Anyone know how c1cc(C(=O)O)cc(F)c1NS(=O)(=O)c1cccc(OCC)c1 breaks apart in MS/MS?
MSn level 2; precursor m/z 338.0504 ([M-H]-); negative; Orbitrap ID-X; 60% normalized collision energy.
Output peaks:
245.0149 23 C12H7NO3S-
244.0071 6 C12H6NO3S-
200.0513 16
198.0556 6
196.0400 5
185.0273 9 C8H9O3S-
184.0399 10
181.0530 100
180.0452 18
154.0306 6 C7H5FNO2-
153.0580 52
153.0227 7
139.9935 12 C6H4O2S-
125.0280 6
123.9985 16 C6H4OS-
110.0408 30 C6H5FN-
109.0329 20
93.0342 10 C6H5O-
92.0264 17 C6H4O-
63.9620 16 O2S-
